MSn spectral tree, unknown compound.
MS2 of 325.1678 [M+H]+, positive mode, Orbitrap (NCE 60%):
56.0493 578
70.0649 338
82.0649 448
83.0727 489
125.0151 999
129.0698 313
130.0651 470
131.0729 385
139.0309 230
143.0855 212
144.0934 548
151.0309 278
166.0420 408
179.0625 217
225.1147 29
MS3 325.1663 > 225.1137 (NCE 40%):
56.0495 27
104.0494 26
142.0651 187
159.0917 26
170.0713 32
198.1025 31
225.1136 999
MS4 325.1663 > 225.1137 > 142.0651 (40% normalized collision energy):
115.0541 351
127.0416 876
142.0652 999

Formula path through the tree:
C17H26ClN2O2+ -(C5H8O2)-> C12H18ClN2+
1. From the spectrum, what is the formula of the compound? C17H25ClN2O2
2. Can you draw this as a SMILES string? CC(C)CNC(=O)N1CCC(C(O)c2ccc(Cl)cc2)CC1
